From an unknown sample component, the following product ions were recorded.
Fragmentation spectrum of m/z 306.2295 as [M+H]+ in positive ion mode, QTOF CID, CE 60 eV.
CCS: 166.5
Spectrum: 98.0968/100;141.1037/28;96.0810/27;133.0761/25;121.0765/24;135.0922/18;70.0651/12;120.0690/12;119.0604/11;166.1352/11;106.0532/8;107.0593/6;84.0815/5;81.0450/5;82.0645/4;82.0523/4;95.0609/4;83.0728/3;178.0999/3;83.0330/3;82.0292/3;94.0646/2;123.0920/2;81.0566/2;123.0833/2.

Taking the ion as [M+H]+, the neutral mass is 306.2295 - 1.0073 = 305.2222 Da.
7 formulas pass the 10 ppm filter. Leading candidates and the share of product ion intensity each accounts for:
C13H28FN5O2 -1.6 ppm, 70%
C16H27N5O +2.2 ppm, 97%
C14H32N3O2P -3.2 ppm, 65%
Fragment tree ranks C16H27N5O first (+2.2 ppm, RDBE 6).
Peak-by-peak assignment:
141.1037 C7H13N2O+, loss of C9H15N3
135.0922 C8H11N2+, loss of C8H17N3O
133.0761 C8H9N2+, loss of C8H19N3O
121.0765 C7H9N2+, loss of C9H19N3O
98.0968 C6H12N+, loss of C10H16N4O
96.0810 C6H10N+, loss of C10H18N4O
70.0651 C4H8N+, loss of C12H20N4O; pyrrolinium (proline/pyrrolidine immonium)
For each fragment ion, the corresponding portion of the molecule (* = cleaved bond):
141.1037 *C(=O)NCC1CCCN1C
135.0922 *CC1CCc2nccn2C1
133.0761 *CC1CCc2nccn2C1
121.0765 *C1CCc2nccn2C1
Thus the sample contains 3-({5H,6H,7H,8H-imidazo[1,2-a]pyridin-6-yl}methyl)-3-methyl-1-[(1-methylpyrrolidin-2-yl)methyl]urea (C16H27N5O), drawn as CN(CC1CCc2nccn2C1)C(=O)NCC1CCCN1C.
Isomeric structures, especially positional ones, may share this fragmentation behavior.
